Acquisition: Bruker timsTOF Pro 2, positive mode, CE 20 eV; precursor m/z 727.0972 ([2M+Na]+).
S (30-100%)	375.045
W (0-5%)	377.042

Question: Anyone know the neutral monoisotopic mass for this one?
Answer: 352.0551
Question: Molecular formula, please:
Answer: C15H16N2O4S2
Question: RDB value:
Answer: 9
